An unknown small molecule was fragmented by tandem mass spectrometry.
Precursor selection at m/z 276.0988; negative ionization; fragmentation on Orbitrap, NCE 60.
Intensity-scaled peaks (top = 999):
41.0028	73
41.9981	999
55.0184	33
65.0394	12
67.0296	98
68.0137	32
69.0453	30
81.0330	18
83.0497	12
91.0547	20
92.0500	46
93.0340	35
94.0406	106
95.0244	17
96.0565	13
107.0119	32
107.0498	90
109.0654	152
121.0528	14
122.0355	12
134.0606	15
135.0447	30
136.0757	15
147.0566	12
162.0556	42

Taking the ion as [M-H]-, the neutral mass is 276.0988 + 1.0073 = 277.1061 Da.
For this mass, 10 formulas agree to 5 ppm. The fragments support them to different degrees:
C11H17F2N3OS +0.1 ppm, 96%
C13H15N3O4 -0.6 ppm, 99%
C8H16ClN7O2 +2.4 ppm, 99%
C8H15F4N3O3 +4.0 ppm, 60%
C10H16FN3O5 -4.8 ppm, 97%
Tie-break: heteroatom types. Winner C13H15N3O4 (-0.6 ppm, RDBE 8); runner-up C8H16ClN7O2 needs more element kinds.
Working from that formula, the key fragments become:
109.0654 C7H9O-, loss of C6H5N3O3
107.0498 C7H7O-, loss of C6H7N3O3
107.0119 C4HN3O-, loss of C9H13O3
94.0406 C4H4N3-, loss of C9H10O4
93.0340 C6H5O-, loss of C7H9N3O3
92.0500 C6H6N-, loss of C7H8N2O4
67.0296 C3H3N2-, loss of C10H11NO4
41.9981 CNO-, loss of C12H14N2O3; cyanate
41.0028 C2HO-, loss of C11H13N3O3
Each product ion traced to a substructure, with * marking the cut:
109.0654 *c1c(C)oc(C)c1C
107.0498 *c1c(C)oc(C)c1C
107.0119 *C(=O)Nc1cnn(*)c1
94.0406 *Cn1cc(N*)cn1
Conclusion: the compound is Cc1oc(C)c(C(=O)Nc2cnn(CC(=O)O)c2)c1C, formula C13H15N3O4.
